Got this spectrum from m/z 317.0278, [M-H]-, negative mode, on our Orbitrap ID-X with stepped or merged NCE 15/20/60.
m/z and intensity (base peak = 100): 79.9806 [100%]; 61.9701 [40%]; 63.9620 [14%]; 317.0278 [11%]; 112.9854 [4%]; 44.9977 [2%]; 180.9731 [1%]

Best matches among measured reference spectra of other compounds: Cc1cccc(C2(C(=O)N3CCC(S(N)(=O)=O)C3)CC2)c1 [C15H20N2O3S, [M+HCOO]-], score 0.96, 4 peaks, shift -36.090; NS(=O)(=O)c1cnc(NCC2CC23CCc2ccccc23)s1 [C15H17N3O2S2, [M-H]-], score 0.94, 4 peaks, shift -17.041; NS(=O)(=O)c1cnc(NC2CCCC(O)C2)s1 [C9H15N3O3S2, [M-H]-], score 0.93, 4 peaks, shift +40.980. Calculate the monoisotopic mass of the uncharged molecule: 318.0354. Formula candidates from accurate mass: C13H9F3O6 (-0.1 ppm), C11H6N6O6 (+0.6 ppm), C11H12ClFN4O2S (-0.9 ppm), C14H17Cl2O2P (+2.4 ppm), C12H16ClN2O2PS (-2.5 ppm); 47 CHNOPSFCl formulas within 5 ppm. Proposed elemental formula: C11H12ClFN4O2S. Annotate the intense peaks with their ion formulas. 79.9806 H2NO2S-, 63.9620 O2S-, 61.9701 NOS-. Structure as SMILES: n1(Cc2ccc(F)c(Cl)c2)cc(CCS(N)(=O)=O)nn1. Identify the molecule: 2-{1-[(3-chloro-4-fluorophenyl)methyl]-1H-1,2,3-triazol-4-yl}ethane-1-sulfonamide.
